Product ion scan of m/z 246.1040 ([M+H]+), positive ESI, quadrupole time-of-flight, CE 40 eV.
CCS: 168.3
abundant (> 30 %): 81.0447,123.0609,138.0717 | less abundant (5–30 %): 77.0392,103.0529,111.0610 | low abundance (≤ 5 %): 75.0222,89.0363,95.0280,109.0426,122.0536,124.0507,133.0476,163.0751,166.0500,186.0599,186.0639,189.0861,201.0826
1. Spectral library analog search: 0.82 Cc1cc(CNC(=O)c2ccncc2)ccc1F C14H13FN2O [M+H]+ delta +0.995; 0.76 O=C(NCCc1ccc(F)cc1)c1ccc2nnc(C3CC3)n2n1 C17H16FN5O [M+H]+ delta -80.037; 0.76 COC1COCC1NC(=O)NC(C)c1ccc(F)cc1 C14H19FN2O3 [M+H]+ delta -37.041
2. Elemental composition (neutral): C13H12FN3O
3. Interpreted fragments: 138.0717 C8H9FN+, 123.0609 C8H8F+, 111.0610 C7H8F+, 103.0529 C8H7+, 81.0447 C4H5N2+
4. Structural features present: amide, benzene ring, aryl fluoride
5. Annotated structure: Cc1cc(CNC(=O)c2cnccn2)ccc1F
